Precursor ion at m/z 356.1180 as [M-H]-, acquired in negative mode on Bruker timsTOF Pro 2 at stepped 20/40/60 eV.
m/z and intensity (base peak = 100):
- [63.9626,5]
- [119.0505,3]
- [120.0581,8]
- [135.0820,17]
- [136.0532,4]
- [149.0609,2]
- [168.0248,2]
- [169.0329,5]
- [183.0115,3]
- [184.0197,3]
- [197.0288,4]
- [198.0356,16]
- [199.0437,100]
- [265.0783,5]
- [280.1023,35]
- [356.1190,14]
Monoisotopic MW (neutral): 357.1246
Give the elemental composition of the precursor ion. C16H22NO6S-
Fragment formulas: 280.1023 C14H18NO3S-, 199.0437 C9H11O3S-, 135.0820 C9H11O-, 120.0581 C8H8O-, 63.9626 O2S-
The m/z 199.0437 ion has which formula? C9H11O3S-
What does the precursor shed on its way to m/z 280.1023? C2H4O3
What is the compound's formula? C16H23NO6S
Degree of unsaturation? 6
Substructures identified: carboxylic acid; methoxy; sulfonamide; benzene ring; pyrrolidine
Which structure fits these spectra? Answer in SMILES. COCC1(C(=O)O)CCCN1S(=O)(=O)c1ccc(OC)c(C)c1C
